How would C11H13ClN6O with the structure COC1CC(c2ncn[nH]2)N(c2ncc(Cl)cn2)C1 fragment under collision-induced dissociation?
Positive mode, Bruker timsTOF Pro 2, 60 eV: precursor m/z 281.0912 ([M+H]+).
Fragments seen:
m/z  intensité
78.0344  11
85.9796  21
93.0451  6
99.9953  6
103.0064  4
112.9908  53
115.0071  4
117.0453  6
118.0532  22
119.0494  7
120.0562  20
127.0067  9
130.0175  7
131.0015  4
142.0175  14
145.0641  5
152.0140  4
153.0219  28
154.0177  100
180.0333  53
